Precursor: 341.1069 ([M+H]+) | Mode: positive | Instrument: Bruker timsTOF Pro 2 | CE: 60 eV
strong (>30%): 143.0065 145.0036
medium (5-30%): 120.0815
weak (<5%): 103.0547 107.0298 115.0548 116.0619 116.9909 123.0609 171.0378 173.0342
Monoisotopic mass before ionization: 340.0990. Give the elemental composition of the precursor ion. C16H19ClFN2O3+. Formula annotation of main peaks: 171.0378 C9H9ClF+. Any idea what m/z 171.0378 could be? C9H9ClF+. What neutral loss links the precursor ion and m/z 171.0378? C7H10N2O3. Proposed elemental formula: C16H18ClFN2O3. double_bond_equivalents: 8. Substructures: amide; imide; benzene ring; aryl fluoride; aryl chloride. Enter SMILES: CC(C)(C(=O)NCCN1C(=O)CCC1=O)c1ccc(Cl)cc1F. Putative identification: 2-(4-chloro-2-fluorophenyl)-N-[2-(2,5-dioxopyrrolidin-1-yl)ethyl]-2-methylpropanamide.
